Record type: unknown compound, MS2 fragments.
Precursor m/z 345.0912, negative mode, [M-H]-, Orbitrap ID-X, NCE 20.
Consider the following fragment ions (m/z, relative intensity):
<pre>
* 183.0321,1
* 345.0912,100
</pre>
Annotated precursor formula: C17H17N2O4S-
What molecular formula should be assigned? C17H18N2O4S
Functional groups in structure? lactam; sulfonamide; benzene ring; morpholine
Proposed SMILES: CC1CN(S(=O)(=O)c2ccc3c4c(cccc24)C(=O)N3)CC(C)O1
